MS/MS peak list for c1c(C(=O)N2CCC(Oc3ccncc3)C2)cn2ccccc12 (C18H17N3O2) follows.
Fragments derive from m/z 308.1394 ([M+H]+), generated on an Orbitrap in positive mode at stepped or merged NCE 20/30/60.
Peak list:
MZ|Abundance
144.0441|100
213.1024|61
96.0440|45
116.0491|30
122.0596|28
110.0596|20
308.1395|12
68.0491|7
134.0598|5
94.0647|3
123.0436|3
69.0332|2
